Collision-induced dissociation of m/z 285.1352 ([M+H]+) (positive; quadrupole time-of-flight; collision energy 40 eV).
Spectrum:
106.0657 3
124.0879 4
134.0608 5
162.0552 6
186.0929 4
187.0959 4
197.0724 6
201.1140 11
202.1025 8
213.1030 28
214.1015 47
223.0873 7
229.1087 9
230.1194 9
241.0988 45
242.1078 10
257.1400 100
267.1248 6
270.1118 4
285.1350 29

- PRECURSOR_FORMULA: C15H17N4O2+
- Losses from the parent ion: CO (carbon monoxide) to 257.1400
- Elemental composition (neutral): C15H16N4O2
- What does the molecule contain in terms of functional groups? lactam, aniline nitrogen, benzene ring, pyrimidine
- Best-matching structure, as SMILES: CCc1cc(Nc2ccc3c(c2)NC(=O)C(C)O3)ncn1
- Best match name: 6-[(6-ethylpyrimidin-4-yl)amino]-2-methyl-3,4-dihydro-2H-1,4-benzoxazin-3-one
